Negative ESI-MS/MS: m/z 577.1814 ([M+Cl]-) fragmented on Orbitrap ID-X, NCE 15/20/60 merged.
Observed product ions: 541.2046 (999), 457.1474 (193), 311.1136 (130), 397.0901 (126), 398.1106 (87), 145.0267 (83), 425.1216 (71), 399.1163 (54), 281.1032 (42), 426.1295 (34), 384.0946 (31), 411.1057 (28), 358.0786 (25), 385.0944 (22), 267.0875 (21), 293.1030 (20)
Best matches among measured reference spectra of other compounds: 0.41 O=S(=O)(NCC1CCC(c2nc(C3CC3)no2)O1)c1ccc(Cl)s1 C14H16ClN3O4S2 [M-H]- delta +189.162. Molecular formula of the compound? C28H29F3N4O4. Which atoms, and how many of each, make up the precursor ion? C28H29ClF3N4O4-. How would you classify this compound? Bipyridines and oligopyridines. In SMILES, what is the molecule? c1nc(OC2CCOCC2)c(N2CCOCC2)cc1-c1cc(NC(=O)c2cccc(C(F)(F)F)c2)cnc1C.
